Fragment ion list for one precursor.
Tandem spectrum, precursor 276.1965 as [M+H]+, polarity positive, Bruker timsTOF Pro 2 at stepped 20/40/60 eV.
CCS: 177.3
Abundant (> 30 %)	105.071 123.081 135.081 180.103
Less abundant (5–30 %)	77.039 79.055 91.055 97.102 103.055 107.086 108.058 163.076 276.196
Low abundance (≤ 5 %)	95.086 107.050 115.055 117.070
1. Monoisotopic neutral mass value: 275.1885
2. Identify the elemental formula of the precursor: C17H26NO2+
3. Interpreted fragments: 180.103 C10H14NO2+; 163.076 C10H11O2+; 135.081 C9H11O+; 123.081 C8H11O+; 105.071 C8H9+; 103.055 C8H7+; 79.055 C6H7+; 77.039 C6H5+
4. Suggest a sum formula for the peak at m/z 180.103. C10H14NO2+
5. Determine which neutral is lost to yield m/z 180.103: C7H12
6. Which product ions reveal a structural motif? 77.039 = phenyl
7. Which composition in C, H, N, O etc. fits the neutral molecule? C17H25NO2
8. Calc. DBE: 6
9. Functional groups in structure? amide; benzene ring
10. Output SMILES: c1c(C)cc(OCC(=O)NC2CCCCCC2)cc1C
